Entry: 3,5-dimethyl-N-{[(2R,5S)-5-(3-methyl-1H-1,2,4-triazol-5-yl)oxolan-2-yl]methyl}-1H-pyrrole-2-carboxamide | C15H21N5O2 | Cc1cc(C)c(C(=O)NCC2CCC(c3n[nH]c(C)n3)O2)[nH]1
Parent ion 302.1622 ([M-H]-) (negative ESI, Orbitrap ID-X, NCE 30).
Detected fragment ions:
strong (>30%): 122.072 [C6H8N3-] 181.109 [C8H13N4O-] 302.161 [C15H20N5O2-] 41.998 [CNO-] 94.066 [C6H8N-] 179.082 [C9H11N2O2-]
medium (5-30%): 163.098 [C8H11N4-] 207.088 [C9H11N4O2-] 137.071 [C7H9N2O-] 108.056 [C5H6N3-] 82.040 [C3H4N3-] 189.078 [C9H9N4O-]
